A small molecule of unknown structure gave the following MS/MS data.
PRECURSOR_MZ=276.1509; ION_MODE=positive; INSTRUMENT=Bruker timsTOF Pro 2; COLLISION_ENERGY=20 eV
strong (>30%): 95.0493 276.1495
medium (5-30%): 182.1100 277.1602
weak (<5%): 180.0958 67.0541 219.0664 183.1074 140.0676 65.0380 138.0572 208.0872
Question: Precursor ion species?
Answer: [M+H-CH3OH]+
Question: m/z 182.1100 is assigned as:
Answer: C9H13FN3+
Question: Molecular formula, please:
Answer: C16H22FN3O2
Question: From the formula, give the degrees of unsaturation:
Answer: 7
Question: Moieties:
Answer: amide, methoxy, pyridine, piperazine, aryl fluoride
Question: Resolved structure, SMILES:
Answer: COC1(C(=O)N2CCN(c3ccc(F)cn3)CC2)CCCC1
Question: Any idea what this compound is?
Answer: 1-(5-fluoropyridin-2-yl)-4-(1-methoxycyclopentanecarbonyl)piperazine
